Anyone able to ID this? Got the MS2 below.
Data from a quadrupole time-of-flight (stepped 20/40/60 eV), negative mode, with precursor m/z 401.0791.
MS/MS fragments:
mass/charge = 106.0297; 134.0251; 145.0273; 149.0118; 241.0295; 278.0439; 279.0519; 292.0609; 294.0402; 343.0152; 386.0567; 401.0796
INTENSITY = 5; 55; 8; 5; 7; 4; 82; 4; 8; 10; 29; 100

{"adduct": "[M-H]-", "formula": "C17H17F3N2O4S", "smiles": "COc1ccc(NC(=O)c2ccc(C(F)(F)F)cc2)cc1S(=O)(=O)N(C)C", "name": "N-[3-(dimethylsulfamoyl)-4-methoxyphenyl]-4-(trifluoromethyl)benzamide"}
